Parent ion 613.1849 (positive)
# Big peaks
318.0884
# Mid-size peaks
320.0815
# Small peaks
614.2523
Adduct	[2M+Na]+
Formula	C15H18ClNO3
Instrument	Bruker timsTOF Pro 2
Collision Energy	20 eV
